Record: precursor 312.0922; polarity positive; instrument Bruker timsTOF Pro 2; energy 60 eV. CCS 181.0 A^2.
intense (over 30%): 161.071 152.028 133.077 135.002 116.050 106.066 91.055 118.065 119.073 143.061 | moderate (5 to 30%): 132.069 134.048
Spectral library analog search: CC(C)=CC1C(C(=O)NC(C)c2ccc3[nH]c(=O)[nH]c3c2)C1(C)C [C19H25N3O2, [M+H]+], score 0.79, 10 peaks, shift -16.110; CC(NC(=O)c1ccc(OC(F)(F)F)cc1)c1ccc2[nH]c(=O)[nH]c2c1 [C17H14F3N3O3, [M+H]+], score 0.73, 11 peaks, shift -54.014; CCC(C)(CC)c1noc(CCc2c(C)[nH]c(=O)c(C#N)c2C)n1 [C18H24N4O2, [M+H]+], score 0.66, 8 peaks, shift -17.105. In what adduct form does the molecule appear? [M+H]+. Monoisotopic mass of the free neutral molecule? 311.0841. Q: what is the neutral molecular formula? C15H13N5OS. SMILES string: CC(Nc1ncnc2sccc12)c1ccc2[nH]c(=O)[nH]c2c1.
